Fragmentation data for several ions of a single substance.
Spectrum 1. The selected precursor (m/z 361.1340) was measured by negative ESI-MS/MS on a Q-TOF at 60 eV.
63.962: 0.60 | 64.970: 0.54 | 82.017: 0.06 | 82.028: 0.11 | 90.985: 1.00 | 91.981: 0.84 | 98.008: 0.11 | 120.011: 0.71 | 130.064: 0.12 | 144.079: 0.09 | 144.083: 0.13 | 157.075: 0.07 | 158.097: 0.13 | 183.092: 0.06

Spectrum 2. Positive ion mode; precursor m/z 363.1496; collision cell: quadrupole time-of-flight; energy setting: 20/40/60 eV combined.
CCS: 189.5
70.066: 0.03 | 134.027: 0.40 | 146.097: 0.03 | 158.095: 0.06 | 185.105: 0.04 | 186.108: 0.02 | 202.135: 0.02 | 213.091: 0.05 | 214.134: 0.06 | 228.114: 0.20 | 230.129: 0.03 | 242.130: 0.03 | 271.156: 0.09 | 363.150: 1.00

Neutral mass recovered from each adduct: 362.1413 from 361.1340 as [M-H]-, 362.1423 from 363.1496 as [M+H]+.
1. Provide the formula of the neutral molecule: C17H22N4O3S
2. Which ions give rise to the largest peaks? from the [M+H]+ precursor, 271.156 C15H19N4O+, 228.114 C13H14N3O+, 214.134 C13H16N3+, 134.027 C4H8NO2S+
3. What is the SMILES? Cc1ccc(C)c(-n2ncc(NC(=O)CN3CCCS3(=O)=O)c2C)c1
